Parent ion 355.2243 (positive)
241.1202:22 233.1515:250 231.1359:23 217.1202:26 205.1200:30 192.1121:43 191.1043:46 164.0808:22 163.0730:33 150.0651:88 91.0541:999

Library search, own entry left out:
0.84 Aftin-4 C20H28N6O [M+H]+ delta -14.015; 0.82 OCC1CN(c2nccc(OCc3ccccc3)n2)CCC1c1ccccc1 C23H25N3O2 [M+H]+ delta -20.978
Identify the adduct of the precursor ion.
[M+H]+
Enter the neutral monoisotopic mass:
354.2168
Possible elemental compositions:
C21H29F3O (-0.1 ppm), C19H26N6O (+0.6 ppm), C11H30N8O3S (+2.4 ppm), C17H36FO2PS (+3.5 ppm); 19 CHNOPSFCl formulas within 5 ppm
Empirical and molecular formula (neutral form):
C19H26N6O
Which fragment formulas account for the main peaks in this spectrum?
233.1515 C11H17N6+; 191.1043 C8H11N6+; 91.0541 C7H7+
Proposed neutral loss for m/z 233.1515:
C8H10O
SMILES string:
C(O)C(CC)Nc1nc(NCc2ccccc2)c2ncn(CCC)c2n1
What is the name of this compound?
Ca2+ channel agonist 1
Instrument:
Orbitrap ID-X
Which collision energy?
60% (normalized)
